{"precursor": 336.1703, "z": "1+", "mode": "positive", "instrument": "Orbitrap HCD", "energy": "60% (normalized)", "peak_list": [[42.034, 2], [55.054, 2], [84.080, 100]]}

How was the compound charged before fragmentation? [M+H]+. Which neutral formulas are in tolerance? C17H25ClF3N (+0.8 ppm), C20H21N3O2 (-1.1 ppm), C13H21N9S (-3.1 ppm), C15H24F3N3S (-3.8 ppm); 19 CHNOPSFCl formulas within 5 ppm. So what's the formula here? C20H21N3O2. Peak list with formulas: 84.080 C5H10N+. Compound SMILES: c1ccc(COc2ccc(-c3noc(CN4CCCC4)n3)cc2)cc1. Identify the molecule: 3-(4-(benzyloxy)phenyl)-5-(pyrrolidin-1-ylmethyl)-1,2,4-oxadiazole.
